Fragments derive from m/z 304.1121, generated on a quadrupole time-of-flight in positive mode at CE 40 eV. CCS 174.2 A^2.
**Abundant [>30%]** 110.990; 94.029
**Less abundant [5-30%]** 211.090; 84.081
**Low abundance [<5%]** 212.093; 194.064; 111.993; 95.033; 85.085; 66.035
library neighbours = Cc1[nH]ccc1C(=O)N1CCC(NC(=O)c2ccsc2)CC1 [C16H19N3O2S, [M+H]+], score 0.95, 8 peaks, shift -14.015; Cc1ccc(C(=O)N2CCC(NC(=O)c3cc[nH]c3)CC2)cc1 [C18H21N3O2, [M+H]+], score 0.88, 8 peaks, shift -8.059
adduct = [M+H]+
candidate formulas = C10H20F3N3S2 (-0.8 ppm), C15H17N3O2S (+2.2 ppm), C7H16ClF2N7O2 (+8.6 ppm); 44 CHNOPSFCl formulas within 10 ppm
formula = C15H17N3O2S
fragments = 110.990 C5H3OS+, 94.029 C5H4NO+, 84.081 C5H10N+
groups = amide, piperidine, thiophene
smiles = O=C(NC1CCN(C(=O)c2cc[nH]c2)CC1)c1ccsc1
